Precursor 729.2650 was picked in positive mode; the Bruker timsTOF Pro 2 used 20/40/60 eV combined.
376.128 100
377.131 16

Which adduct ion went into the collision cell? [2M+Na]+. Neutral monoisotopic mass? 353.1376. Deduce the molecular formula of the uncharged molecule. C19H19N3O4.
